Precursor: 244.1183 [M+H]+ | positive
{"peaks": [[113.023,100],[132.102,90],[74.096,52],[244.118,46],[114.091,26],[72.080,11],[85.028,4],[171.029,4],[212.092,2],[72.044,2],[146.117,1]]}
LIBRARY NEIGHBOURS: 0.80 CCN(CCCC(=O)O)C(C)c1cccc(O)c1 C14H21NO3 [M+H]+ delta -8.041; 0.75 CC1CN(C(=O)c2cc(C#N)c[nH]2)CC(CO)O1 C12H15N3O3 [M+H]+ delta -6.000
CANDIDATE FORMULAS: C7H13F4N5 (+1.3 ppm), C11H17NO5 (+1.4 ppm), C8H18FNO6 (-3.3 ppm), C6H18ClN5O3 (+5.0 ppm); 7 CHNOPSFCl formulas within 5 ppm
FORMULA: C11H17NO5
PRECURSOR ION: C11H18NO5+
FRAGMENTS: 171.029 C7H7O5+, 132.102 C6H14NO2+, 114.091 C6H12NO+, 113.023 C5H5O3+, 85.028 C4H5O2+, 74.096 C4H12N+, 72.080 C4H10N+
RDBE: 4
SMILES: CCN(CC)C(=O)COC(=O)C=CC(=O)OC
NAME: Tepilamide
INSTRUMENT: Orbitrap ID-X
COLLISION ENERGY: NCE 15%
